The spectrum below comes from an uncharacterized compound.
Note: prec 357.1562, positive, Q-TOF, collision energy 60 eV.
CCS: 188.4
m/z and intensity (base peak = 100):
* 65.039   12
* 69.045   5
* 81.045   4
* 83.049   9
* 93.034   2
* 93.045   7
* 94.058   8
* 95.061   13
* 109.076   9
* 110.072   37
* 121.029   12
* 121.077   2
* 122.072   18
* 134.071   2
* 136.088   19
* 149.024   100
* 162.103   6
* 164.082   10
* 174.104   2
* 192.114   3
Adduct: [M+H]+
Neutral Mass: 356.1485
Precursor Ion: C18H21N4O4+
Fragments: 149.024 C8H5O3+, 136.088 C7H10N3+, 122.072 C6H8N3+, 110.072 C5H8N3+, 95.061 C5H7N2+
Formula: C18H20N4O4
Rdbe: 11
Groups: amide, aniline nitrogen, benzene ring, pyrimidine
Smiles: Cc1nccc(NC2COCCC2NC(=O)c2cccc3c2OCO3)n1
